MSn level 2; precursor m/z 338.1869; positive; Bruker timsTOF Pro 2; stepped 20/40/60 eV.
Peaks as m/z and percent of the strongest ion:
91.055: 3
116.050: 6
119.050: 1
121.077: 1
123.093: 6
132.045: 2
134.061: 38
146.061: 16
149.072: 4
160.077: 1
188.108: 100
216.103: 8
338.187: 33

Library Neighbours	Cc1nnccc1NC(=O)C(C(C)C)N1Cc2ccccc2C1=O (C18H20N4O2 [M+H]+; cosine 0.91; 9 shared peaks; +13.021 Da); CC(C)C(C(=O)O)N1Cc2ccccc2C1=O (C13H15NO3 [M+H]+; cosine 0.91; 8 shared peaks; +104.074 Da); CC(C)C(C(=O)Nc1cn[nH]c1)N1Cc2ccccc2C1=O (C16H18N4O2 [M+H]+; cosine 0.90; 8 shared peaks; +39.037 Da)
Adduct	[M+H]+
Candidate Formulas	C11H25FN7O2P (+1.4 ppm), C20H23N3O2 (+1.8 ppm), C17H24F5N (-9.7 ppm), C16H19N9 (+9.7 ppm); 29 CHNOPSFCl formulas within 10 ppm
Formula	C20H23N3O2
Groups	amide; lactam; benzene ring; pyridine
Smiles	Cc1ccnc(C)c1NC(=O)C(C(C)C)N1Cc2ccccc2C1=O
